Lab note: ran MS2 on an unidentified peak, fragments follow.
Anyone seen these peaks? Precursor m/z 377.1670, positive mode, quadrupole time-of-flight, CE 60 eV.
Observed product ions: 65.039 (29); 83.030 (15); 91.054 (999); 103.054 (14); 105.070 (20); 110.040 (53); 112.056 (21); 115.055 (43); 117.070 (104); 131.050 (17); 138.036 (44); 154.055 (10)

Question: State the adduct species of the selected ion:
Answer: [M+H]+
Question: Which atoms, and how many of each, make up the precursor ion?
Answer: C23H22FN2O2+
Question: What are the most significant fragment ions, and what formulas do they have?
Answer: 138.036 C7H5FNO+, 117.070 C9H9+, 110.040 C6H5FN+, 91.054 C7H7+
Question: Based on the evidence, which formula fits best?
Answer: C23H21FN2O2
Question: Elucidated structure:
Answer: c1(CC(Cc2ccccc2)C(=O)Nc2ccc(F)c(C(N)=O)c2)ccccc1
